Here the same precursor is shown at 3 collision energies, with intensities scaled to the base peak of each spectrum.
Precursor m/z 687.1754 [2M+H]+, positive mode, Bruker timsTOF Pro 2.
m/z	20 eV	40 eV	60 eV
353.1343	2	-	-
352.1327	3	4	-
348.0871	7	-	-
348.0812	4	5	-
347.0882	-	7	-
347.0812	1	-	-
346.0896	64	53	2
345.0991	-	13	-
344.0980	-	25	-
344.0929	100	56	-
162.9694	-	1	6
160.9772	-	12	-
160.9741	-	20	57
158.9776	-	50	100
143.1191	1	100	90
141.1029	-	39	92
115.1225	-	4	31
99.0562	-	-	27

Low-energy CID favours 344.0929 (C15H20Cl2N3O2+), whereas high-energy CID favours 158.9776 (C7H5Cl2+).
{"fragments": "344.0929 C15H20Cl2N3O2+, 158.9776 C7H5Cl2+, 143.1191 C7H15N2O+, 141.1029 C7H13N2O+, 115.1225 C6H15N2+, 99.0562 C4H7N2O+", "formula": "C15H19Cl2N3O2", "smiles": "CC(C)N1CCN(C(=O)NCc2ccc(Cl)c(Cl)c2)CC1=O"}
